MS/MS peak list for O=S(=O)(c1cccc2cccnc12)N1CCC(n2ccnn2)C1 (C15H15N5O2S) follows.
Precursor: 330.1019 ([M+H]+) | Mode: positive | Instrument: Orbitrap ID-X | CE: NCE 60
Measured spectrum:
68.0493 17 C4H6N+
69.0571 15 C4H7N+
81.0445 4 C4H5N2+
128.0493 100 C9H6N+
129.0446 4
129.0571 9 C9H7N+
130.0650 5 C9H8N+
146.0598 55
148.0213 9 C8H6NS+
156.0553 3
160.0214 12
176.0164 5 C9H6NOS+
192.0112 10 C9H6NO2S+
194.0268 9 C9H8NO2S+
210.0218 5
221.0377 3 C10H9N2O2S+
